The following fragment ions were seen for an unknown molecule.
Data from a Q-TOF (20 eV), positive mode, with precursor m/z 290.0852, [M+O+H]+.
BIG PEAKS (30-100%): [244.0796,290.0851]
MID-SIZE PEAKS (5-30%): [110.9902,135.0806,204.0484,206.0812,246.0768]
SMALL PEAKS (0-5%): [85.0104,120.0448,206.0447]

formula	C12H16FNO3S
groups	methoxy; sulfonamide; benzene ring; piperidine; aryl fluoride
smiles	COc1cc(S(=O)(=O)N2CCCCC2)ccc1F
